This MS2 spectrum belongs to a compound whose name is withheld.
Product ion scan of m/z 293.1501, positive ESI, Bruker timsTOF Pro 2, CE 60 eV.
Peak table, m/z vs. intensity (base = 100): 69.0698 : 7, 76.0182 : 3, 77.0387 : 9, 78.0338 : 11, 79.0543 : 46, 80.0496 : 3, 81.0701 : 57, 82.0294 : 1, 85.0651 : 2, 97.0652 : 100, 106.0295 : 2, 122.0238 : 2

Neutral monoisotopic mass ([M+H]+): 293.1501 - 1.0073 = 292.1428 Da
Candidate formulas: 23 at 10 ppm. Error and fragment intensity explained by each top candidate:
C15H20N2O4 +1.8 ppm, 100%
C16H16N6 -2.8 ppm, 98%
C13H17FN6O -6.7 ppm, 100%
C8H17FN8O3 +7.0 ppm, 98%
C15H21ClN4 -9.1 ppm, 99%
Candidate C15H20N2O4 preferred (+1.8 ppm, RDBE 7); candidates such as C13H17FN6O achieve the same coverage only with more heteroatom kinds.
Which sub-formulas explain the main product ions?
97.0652 C6H9O+, loss of C9H12N2O3
81.0701 C6H9+, loss of C9H12N2O4
79.0543 C6H7+, loss of C9H14N2O4
78.0338 C5H4N+, loss of C10H17NO4
69.0698 C5H9+, loss of C10H12N2O4
Fragment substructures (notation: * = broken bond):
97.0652 *CC1CCCOC1
78.0338 *c1ccc(*)nc1
Final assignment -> ethyl 6-{[(oxan-3-yl)methyl]carbamoyl}pyridine-3-carboxylate, C15H20N2O4, CCOC(=O)c1ccc(C(=O)NCC2CCCOC2)nc1
